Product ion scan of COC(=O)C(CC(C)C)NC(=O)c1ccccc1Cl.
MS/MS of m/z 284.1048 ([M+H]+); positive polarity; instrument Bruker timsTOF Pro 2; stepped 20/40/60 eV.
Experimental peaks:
138.9956 100 C7H4ClO+
111.0002 38 C6H4Cl+
224.0840 19 C12H15ClNO+
75.0233 4 C6H3+
